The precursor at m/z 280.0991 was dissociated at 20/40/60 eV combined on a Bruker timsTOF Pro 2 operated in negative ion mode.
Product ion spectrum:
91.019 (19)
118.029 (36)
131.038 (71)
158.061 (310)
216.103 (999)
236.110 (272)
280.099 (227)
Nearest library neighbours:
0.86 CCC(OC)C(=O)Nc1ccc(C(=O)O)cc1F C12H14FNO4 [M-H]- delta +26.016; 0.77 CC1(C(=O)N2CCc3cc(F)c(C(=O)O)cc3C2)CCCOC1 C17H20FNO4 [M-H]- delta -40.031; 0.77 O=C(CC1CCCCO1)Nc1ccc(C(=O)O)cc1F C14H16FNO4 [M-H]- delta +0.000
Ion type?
[M-H]-
MolecularFormula:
C14H16FNO4
MS2 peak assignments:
236.110 C13H15FNO2-, 216.103 C13H14NO2-, 158.061 C10H8NO-, 131.038 C8H5NO-, 118.029 C7H4NO-
What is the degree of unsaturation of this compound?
7
Structure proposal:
C1COCCC1CC(=O)Nc1ccc(C(=O)O)cc1F
Name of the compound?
3-fluoro-4-[2-(oxan-4-yl)acetamido]benzoic acid
